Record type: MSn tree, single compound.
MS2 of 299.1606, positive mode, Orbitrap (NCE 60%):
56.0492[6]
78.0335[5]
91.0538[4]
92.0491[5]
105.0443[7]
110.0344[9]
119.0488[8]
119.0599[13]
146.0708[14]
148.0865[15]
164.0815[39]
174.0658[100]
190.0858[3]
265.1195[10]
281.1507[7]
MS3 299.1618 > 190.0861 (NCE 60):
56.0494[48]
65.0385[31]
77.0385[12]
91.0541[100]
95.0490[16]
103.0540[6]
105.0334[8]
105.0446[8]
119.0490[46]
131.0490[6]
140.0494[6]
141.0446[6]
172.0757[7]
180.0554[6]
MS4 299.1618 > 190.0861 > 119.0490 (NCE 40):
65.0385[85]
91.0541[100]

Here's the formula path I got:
C15H19N6O+ -(C6H9N2)-> C9H10N4O+
Q: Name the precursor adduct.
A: [M+H]+
Q: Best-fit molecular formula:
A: C15H18N6O
Q: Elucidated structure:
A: Cc1nn(C)c2ncc(C(=O)Nc3cc(C(C)C)[nH]n3)cc12
